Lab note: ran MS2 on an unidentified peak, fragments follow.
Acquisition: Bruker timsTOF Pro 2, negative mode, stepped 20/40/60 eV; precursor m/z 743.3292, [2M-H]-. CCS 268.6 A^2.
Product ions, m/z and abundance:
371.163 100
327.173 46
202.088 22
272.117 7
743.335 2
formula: C20H24N2O5
smiles: CCCCN1C(=O)c2ccc(C(=O)N3CC(C(=O)O)CCC3C)cc2C1=O
